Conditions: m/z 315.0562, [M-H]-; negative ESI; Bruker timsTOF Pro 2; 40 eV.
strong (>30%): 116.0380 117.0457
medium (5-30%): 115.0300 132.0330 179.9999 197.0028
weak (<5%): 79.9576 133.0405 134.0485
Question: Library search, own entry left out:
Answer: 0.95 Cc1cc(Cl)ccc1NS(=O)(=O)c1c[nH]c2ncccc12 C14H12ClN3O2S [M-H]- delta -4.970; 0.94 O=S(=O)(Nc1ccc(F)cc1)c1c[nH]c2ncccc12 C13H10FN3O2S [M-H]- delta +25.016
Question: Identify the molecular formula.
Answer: C14H12N4O3S
Question: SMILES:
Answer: NC(=O)c1ccccc1NS(=O)(=O)c1c[nH]c2ncccc12
Question: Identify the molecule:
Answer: 2-{1H-pyrrolo[2,3-b]pyridine-3-sulfonamido}benzamide
